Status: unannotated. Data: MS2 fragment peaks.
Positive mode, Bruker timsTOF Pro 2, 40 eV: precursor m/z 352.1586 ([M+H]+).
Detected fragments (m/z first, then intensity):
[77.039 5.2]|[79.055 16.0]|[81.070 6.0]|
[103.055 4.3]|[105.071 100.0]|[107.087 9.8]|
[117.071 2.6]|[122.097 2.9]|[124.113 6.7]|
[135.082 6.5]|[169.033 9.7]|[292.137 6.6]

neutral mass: 351.1504
precursor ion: C18H26NO4S+
fragments: 292.137 C16H22NO2S+, 169.033 C8H9O2S+, 135.082 C9H11O+, 124.113 C8H14N+, 107.087 C8H11+, 105.071 C8H9+, 81.070 C6H9+, 79.055 C6H7+
diagnostic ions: 77.039 = phenyl
formula: C18H25NO4S
rdbe: 7
groups: ester; methoxy; sulfonamide; benzene ring; pyrrolidine
name: methyl 1-(2,5-dimethylbenzenesulfonyl)-octahydro-1H-indole-2-carboxylate
smiles: COC(=O)C1CC2CCCCC2N1S(=O)(=O)c1cc(C)ccc1C
